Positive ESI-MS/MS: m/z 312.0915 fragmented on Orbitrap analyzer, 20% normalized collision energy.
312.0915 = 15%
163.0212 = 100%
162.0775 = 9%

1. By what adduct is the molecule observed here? [M+H]+
2. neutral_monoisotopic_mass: 311.0841
3. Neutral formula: C15H13N5OS
4. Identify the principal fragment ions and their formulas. 163.0212 C9H7OS+, 162.0775 C7H8N5+
5. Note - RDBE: 12
6. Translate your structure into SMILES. Cn1ncc2c(NCc3cc(-c4ccoc4)cs3)ncnc21
